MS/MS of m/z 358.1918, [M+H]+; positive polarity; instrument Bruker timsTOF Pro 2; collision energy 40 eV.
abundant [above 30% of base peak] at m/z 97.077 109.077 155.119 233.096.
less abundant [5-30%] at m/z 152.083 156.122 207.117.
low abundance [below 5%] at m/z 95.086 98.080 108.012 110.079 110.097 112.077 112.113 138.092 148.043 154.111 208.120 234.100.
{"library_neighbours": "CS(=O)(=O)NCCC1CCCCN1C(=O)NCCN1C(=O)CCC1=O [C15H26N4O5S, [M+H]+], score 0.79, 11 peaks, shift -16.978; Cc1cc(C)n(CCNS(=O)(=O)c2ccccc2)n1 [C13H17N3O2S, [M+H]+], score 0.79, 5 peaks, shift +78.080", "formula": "C15H27N5O3S", "fragments": "233.096 C9H17N2O3S+, 207.117 C8H19N2O2S+, 155.119 C8H15N2O+, 152.083 C7H10N3O+, 112.077 C6H10NO+, 109.077 C6H9N2+, 97.077 C5H9N2+", "smiles": "Cc1c(CNC(=O)N2CCCCC2CCNS(C)(=O)=O)cnn1C"}
